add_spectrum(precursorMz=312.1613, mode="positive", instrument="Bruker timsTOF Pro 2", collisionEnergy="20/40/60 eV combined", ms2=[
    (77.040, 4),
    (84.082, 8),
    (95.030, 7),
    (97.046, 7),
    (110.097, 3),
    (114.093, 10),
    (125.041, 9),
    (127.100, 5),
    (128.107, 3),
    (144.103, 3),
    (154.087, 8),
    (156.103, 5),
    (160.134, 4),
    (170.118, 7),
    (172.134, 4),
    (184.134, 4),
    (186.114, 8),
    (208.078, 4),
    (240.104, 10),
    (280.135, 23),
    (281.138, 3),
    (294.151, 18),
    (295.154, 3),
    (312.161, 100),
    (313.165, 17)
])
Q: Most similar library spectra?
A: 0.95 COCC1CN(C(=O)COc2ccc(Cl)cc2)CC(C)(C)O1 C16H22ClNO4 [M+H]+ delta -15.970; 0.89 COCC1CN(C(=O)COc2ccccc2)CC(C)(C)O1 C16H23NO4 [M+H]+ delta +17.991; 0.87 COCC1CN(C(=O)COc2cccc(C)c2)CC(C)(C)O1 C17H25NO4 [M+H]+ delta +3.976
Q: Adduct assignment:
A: [M+H]+
Q: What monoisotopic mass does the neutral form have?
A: 311.1533
Q: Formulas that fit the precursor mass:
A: C16H22FNO4 (+2.4 ppm), C16H25NO3S (-4.8 ppm), C14H19F2N5O (-5.6 ppm), C11H25N3O5S (+8.1 ppm), C13H26FNO4S (-8.5 ppm); 26 CHNOPSFCl formulas within 10 ppm
Q: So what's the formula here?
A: C16H22FNO4
Q: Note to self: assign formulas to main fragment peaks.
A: 294.151 C16H21FNO3+; 280.135 C15H19FNO3+; 240.104 C12H15FNO3+; 125.041 C7H6FO+; 114.093 C6H12NO+
Q: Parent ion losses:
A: H2O (water) to 294.151; CH4O (methanol) to 280.135
Q: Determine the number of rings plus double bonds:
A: 6
Q: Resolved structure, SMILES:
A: c1ccc(OCC(=O)N2CC(COC)OC(C)(C)C2)c(F)c1
